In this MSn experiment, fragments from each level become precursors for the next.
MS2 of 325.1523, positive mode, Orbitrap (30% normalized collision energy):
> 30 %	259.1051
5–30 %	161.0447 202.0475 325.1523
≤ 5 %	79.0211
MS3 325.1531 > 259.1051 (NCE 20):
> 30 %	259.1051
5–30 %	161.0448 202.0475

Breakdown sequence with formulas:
C17H22N2NaO3+ -(C5H6)-> C12H16N2NaO3+
- Which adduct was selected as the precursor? [M+Na]+
- Molecular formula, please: C17H22N2O3
- Structural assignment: COc1cn(CC(=O)NCC2CC3C=CC2C3)c(C)cc1=O
